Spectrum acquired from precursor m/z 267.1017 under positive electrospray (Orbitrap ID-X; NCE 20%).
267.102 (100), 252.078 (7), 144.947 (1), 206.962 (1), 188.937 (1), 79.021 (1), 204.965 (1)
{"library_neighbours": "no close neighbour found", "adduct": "[M]+", "formula": "C17H15O3+", "class": "Phenylpropanoids and polyketides > Flavonoids > O-methylated flavonoids", "np_class": "Shikimates and Phenylpropanoids > Flavonoids > Flavones", "groups": "phenol; methoxy; benzene ring", "smiles": "c1cc2c(OC)c(C)c(O)cc2[o+]c1-c1ccccc1", "name": "Dracorhodin", "main_family": "Arecaceae"}
